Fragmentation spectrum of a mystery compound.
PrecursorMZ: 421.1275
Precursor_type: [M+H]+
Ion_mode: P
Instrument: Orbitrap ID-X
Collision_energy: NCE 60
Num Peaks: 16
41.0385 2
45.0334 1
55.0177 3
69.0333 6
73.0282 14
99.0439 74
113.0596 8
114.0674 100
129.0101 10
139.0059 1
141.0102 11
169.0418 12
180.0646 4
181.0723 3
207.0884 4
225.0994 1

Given [M+H]+, one obtains M = 421.1275 - 1.0073 = 420.1202 Da.
Elemental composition C19H21ClN4O5 (+0.4 ppm, RDBE 11), picked from 116 formulas within 5 ppm.
Diagnostic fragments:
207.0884 C9H11N4O2+, loss of C10H11ClO3
169.0418 C9H10ClO+, loss of C10H12N4O4
129.0101 C6H6ClO+, loss of C13H16N4O4
114.0674 C6H10O2+, loss of C13H12ClN4O3
113.0596 C6H9O2+, loss of C13H13ClN4O3
99.0439 C5H7O2+, loss of C14H15ClN4O3
73.0282 C3H5O2+, loss of C16H17ClN4O3
69.0333 C4H5O+, loss of C15H17ClN4O4
55.0177 C3H3O+, loss of C16H19ClN4O4
Structural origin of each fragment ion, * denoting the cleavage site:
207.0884 *CCn1cnc2c1c(=O)n(C)c(=O)n2C
169.0418 *C(C)(C)Oc1ccc(Cl)cc1
129.0101 *Oc1ccc(Cl)cc1
114.0674 *CCOC(=O)C(*)(C)C
Is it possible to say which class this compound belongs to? Purines and purine derivatives
Record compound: Etofylline clofibrate [C19H21ClN4O5] Cn1c(=O)c2c(ncn2CCOC(=O)C(C)(C)Oc2ccc(Cl)cc2)n(C)c1=O
